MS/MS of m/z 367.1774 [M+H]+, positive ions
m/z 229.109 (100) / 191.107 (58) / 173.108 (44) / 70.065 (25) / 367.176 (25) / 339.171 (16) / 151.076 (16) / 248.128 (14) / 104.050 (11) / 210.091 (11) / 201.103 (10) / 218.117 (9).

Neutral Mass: 366.1692
Formula: C20H22N4O3
Smiles: COc1ccc(C2CCCN2C(=O)Cn2nnc3ccccc32)c(OC)c1
Instrument: Bruker timsTOF Pro 2
Collision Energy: 20 eV
Ccs: 189.6
